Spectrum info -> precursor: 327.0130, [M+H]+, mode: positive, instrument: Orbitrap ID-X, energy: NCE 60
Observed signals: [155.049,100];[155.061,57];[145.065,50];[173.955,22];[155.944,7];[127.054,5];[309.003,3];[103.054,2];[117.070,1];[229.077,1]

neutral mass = 326.0055
precursor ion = C16H12BrN2O+
fragments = 155.944 C5H3BrN+; 155.049 C11H7O+; 127.054 C10H7+
formula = C16H11BrN2O
rdbe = 12
groups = amide, benzene ring, pyridine, aryl bromide
smiles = O=C(Nc1ccc(Br)cn1)c1ccc2ccccc2c1
